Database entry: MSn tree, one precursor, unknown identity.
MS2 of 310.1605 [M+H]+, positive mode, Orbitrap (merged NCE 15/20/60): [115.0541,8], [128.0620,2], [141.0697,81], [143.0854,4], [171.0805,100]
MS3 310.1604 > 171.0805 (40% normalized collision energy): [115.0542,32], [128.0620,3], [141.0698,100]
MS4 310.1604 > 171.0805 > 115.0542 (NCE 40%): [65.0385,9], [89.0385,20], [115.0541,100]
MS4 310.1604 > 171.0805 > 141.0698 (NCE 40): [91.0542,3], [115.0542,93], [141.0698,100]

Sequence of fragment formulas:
C20H21FNO+ -(C8H10FN)-> C12H11O+ -(C3H4O)-> C9H7+
C20H21FNO+ -(C8H10FN)-> C12H11O+ -(CH2O)-> C11H9+
Formula	C20H20FNO
Smiles	c1cccc2ccc(OC)c(CNCCc3ccccc3F)c12
